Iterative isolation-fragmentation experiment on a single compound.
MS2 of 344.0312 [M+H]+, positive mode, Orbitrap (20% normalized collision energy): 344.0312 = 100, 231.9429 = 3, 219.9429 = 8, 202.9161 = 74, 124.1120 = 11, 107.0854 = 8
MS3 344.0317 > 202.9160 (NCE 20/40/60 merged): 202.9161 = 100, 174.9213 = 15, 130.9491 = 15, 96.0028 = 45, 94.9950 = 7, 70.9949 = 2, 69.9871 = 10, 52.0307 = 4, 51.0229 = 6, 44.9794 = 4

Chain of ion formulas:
C14H19BrNO2S+ -(C8H15NO)-> C6H4BrOS+
{"formula": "C14H18BrNO2S", "name": "[(3aS,6aR)-1-(2-bromo-5-methylthiophene-3-carbonyl)-octahydrocyclopenta[b]pyrrol-3a-yl]methanol", "smiles": "Cc1cc(C(=O)N2CCC3(CO)CCCC23)c(Br)s1"}
